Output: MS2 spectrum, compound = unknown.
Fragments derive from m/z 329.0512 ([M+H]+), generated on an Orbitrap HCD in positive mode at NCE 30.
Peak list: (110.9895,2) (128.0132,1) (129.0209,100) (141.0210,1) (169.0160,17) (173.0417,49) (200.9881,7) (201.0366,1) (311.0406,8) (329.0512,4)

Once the [M+H]+ adduct is accounted for, M = 329.0512 - 1.0073 = 328.0439 Da.
For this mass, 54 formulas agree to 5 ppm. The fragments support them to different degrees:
C17H13ClN2OS +0.6 ppm, 100%
C12H10F2N4O3S -0.7 ppm, 100%
C13H14FN2O3PS -2.3 ppm, 100%
C14H14ClFN2O2S -2.8 ppm, 100%
C17H13ClN2OS or C12H10F2N4O3S? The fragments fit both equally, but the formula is C17H13ClN2OS (+0.6 ppm, RDBE 12).
Peak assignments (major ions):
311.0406 C17H12ClN2S+, loss of water (H2O)
200.9881 C7H6ClN2OS+, loss of C10H8
173.0417 C11H9S+, loss of C6H5ClN2O
169.0160 C7H6ClN2O+, loss of C10H8S
129.0209 C5H6ClN2+, loss of C12H8OS
The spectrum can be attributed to N-(5-chloro-2-pyridinyl)-2-(2-naphthylsulfanyl)acetamide, C17H13ClN2OS, O=C(CSc1ccc2ccccc2c1)Nc1ccc(Cl)cn1.
